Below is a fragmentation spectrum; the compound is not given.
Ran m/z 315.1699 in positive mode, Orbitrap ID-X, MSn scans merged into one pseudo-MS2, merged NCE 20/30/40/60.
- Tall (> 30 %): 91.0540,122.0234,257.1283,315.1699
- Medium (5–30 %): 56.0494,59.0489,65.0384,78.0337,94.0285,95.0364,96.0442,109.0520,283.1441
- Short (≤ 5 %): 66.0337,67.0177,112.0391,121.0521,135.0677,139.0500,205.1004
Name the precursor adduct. [M+H]+
Which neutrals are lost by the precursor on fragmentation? CH4O (methanol) to 283.1441
Formula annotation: C18H22N2O3
Can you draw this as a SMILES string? COCCOc1cc(C(=O)NCCCc2ccccc2)ccn1
